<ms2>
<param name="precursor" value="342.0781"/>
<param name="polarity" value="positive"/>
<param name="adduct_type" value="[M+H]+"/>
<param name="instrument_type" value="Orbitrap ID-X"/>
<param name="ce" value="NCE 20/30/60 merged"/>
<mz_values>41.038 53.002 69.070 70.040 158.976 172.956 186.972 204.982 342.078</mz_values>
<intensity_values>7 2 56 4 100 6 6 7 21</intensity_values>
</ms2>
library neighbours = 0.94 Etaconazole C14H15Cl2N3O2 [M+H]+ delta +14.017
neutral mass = 341.0698
candidate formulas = C9H14F2N5O5P (+2.2 ppm), C14H8F5N5 (+2.5 ppm), C15H17Cl2N3O2 (+3.1 ppm), C10H16FN3O7S (+4.5 ppm); 46 CHNOPSFCl formulas within 5 ppm
formula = C15H17Cl2N3O2
precursor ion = C15H18Cl2N3O2+
class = Benzenoids > Benzene and substituted derivatives > Halobenzenes
name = Propiconazole
smiles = CCCC1COC(Cn2cncn2)(c2ccc(Cl)cc2Cl)O1
